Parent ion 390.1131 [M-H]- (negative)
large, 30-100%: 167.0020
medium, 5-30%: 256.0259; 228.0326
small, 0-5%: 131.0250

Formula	C21H18ClN5O
Fragments	167.0020 C7H4ClN2O-
Smiles	Cn1nnc2cc(C(=O)Nc3ccc(NCc4ccccc4)c(Cl)c3)ccc21
Instrument	Bruker timsTOF Pro 2
Collision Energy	60 eV
Ccs	206.6
